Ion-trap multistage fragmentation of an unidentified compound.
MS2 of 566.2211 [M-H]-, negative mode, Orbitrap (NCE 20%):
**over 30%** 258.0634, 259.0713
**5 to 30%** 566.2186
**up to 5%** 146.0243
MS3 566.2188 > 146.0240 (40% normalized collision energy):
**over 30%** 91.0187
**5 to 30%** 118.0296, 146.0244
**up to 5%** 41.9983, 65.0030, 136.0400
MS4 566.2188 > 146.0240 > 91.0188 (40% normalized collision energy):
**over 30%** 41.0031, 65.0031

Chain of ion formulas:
C32H29FN5O4- -(C24H25FN4O2)-> C8H4NO2- -(C2HNO)-> C6H3O-
FORMULA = C32H30FN5O4
NAME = Mezigdomide
SMILES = N#Cc1ccc(N2CCN(Cc3ccc(COc4cccc5c4CN(C4CCC(=O)NC4=O)C5=O)cc3)CC2)c(F)c1
